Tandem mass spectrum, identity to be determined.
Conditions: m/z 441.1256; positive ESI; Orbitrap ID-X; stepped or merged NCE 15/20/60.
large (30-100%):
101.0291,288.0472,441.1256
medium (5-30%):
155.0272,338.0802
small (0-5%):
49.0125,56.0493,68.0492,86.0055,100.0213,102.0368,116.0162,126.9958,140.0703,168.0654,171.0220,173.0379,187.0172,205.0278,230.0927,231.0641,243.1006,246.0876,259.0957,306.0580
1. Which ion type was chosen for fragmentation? [M+H]+
2. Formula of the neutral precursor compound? C18H24N4O5S2
3. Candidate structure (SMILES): CCn1cc(C(=O)Nc2cc(OC)cc(OC)c2)c(S(=O)(=O)N2CCSCC2)n1
4. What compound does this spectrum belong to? N-(3,5-DIMETHOXYPHENYL)-1-ETHYL-3-(THIOMORPHOLINE-4-SULFONYL)-1H-PYRAZOLE-4-CARBOXAMIDE
